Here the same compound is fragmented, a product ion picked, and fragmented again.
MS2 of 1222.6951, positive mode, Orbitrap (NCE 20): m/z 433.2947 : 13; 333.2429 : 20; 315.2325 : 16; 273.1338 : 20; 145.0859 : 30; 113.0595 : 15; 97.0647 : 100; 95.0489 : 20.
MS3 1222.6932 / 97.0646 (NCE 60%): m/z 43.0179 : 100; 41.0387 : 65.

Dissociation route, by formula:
C60H104NO24+, minus C54H95NO23 gives C6H9O+
Q: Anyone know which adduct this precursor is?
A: [M+NH4]+
Q: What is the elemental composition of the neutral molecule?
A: C60H100O24
Q: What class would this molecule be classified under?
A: Steroidal glycosides
Q: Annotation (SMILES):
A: CC=C(C)C(=O)OC(C)C1CCC2(O)C3CCC4CC(OC5CC(OC)C(OC6CC(OC)C(OC7CC(OC)C(OC8OC(C)C(OC9OC(CO)C(O)C(O)C9O)C(OC)C8O)C(C)O7)C(C)O6)C(C)O5)CCC4(C)C3C(O)C(O)C12C
